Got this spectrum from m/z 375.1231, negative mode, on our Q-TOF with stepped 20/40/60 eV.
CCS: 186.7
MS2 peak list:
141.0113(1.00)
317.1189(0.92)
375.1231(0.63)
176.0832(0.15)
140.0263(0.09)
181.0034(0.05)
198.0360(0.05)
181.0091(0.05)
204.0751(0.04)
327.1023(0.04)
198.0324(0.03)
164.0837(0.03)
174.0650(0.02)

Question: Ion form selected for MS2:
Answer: [M-H]-
Question: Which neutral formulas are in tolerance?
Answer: C18H21ClN4O3 (+0.4 ppm), C17H29O3PS2 (+2.1 ppm), C21H17FN4O2 (-8.4 ppm); 125 CHNOPSFCl formulas within 10 ppm
Question: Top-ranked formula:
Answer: C18H21ClN4O3
Question: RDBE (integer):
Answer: 10
Question: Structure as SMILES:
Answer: O(CC(=O)NCC1CCn2ncc(C(N)=O)c2C1)c1ccc(Cl)cc1C
